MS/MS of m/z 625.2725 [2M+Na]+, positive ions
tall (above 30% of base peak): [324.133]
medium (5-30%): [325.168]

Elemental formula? C16H19N3O3
MS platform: Bruker timsTOF Pro 2
Energy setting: 20 eV
CCS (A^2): 263.6
